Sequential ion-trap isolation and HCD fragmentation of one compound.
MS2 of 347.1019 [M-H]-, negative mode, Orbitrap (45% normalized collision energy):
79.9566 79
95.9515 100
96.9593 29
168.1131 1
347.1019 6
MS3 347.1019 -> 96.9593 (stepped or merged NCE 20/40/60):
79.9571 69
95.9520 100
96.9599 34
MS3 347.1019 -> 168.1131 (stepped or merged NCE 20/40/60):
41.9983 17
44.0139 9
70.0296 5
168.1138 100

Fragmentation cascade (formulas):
C12H19N4O6S- -(C12H18N4O2)-> HO4S-
C12H19N4O6S- -(C4H5NO5S)-> C8H14N3O-
Question: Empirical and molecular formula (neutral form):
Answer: C12H20N4O6S
Question: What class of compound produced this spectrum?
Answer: Organic acids and derivatives / Carboxylic acids and derivatives
Question: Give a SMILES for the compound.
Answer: C1CC2CN(C(=O)N2OS(=O)(=O)O)C1C(=O)NC1CCNCC1
Question: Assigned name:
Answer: Relebactam
